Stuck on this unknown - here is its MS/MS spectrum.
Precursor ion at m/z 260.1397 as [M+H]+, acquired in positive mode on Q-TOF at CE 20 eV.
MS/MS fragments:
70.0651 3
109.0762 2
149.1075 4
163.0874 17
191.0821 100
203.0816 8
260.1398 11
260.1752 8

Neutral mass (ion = [M+H]+): 260.1397 - 1.0073 = 259.1324 Da.
Formula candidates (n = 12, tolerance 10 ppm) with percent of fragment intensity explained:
C7H17N9S -1.3 ppm, 84%
C14H17N3O2 +1.3 ppm, 100%
C9H20F3N3S -2.2 ppm, 77%
m/z 149.1075 fits C9H13N2+ from C14H17N3O2 but has no sub-formula in C7H17N9S.
Top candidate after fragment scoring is C14H17N3O2 at +1.3 ppm with RDBE 8.
Interpreting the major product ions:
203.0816 C11H11N2O2+, loss of C3H7N
191.0821 C10H11N2O2+, loss of C4H7N
163.0874 C9H11N2O+, loss of C5H7NO
149.1075 C9H13N2+, loss of C5H5NO2
70.0651 C4H8N+, loss of C10H10N2O2; pyrrolinium (proline/pyrrolidine immonium)
Assigned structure C1C(C(=O)Nc2cccc(C)n2)CC(=O)N1C1CC1; molecular formula C14H17N3O2.
